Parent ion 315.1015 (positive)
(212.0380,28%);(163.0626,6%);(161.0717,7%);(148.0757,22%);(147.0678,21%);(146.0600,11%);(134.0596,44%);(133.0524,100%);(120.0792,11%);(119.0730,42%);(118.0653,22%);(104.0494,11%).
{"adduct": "[M+H]+", "candidate_formulas": "C13H18N2O5S (+1.8 ppm), C15H15N4O2P (+3.1 ppm), C10H22N2O5S2 (-8.9 ppm); 62 CHNOPSFCl formulas within 10 ppm", "formula": "C13H18N2O5S", "smiles": "O(C)C(=O)C(C)NC(=O)c1cc(C)ccc1NS(C)(=O)=O", "instrument": "Bruker timsTOF Pro 2", "collision_energy": "40 eV", "ccs": "169.6"}
